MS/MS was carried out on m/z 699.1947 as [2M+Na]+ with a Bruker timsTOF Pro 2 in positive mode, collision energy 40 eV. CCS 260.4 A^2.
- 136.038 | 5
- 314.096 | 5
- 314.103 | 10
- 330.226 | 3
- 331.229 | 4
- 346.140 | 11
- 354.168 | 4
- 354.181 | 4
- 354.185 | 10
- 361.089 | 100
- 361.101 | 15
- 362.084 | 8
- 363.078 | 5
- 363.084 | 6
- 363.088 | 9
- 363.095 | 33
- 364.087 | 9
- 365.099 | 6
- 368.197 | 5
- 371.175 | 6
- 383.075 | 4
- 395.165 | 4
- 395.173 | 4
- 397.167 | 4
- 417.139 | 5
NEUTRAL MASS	338.1033
FORMULA	C16H19ClN2O4
PRECURSOR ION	C32H38Cl2N4NaO8+
FRAGMENTS	136.038 C7H6NO2+
GROUPS	carboxylic acid, amide, benzene ring, pyrrolidine, aryl chloride
SMILES	CC(=O)N(C)CC(=O)N1CC(C(=O)O)C(c2ccc(Cl)cc2)C1
